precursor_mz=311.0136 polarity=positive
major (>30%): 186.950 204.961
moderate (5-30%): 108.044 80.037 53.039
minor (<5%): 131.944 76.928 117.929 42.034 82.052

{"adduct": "[M+H]+", "neutral_mass": "310.0065", "formula": "C11H11BrN4O2", "fragments": "186.950 C5H4BrN2O+; 108.044 C6H6NO+; 80.037 C4H4N2+; 53.039 C4H5+", "groups": "amide, furan, pyrazole, aryl bromide", "smiles": "Cc1ccc(C=NNC(=O)c2c(Br)cnn2C)o1", "instrument": "Orbitrap ID-X", "collision_energy": "60% (normalized)"}
